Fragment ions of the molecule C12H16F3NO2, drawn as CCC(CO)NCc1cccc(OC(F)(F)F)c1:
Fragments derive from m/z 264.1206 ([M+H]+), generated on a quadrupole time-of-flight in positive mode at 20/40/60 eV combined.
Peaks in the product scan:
# mass/charge,I
68.9947,8.5
83.0291,18.4
89.0384,2.2
109.0450,34.1
175.0372,100.0
264.1212,28.2
Ion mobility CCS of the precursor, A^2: 157.6
